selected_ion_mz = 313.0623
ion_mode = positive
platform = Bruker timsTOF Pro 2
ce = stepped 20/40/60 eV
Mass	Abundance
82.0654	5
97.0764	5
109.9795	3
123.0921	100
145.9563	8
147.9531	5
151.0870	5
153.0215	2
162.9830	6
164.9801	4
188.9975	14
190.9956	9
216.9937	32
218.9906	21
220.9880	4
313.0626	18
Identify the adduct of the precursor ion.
[M+H]+
neutral_monoisotopic_mass:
312.0545
Anyone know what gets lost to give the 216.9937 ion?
C5H8N2
From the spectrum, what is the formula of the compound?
C13H14Cl2N4O
Propose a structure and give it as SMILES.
C(=O)(Nc1cc(Cl)c(Cl)cn1)C(C)n1nc(C)cc1C
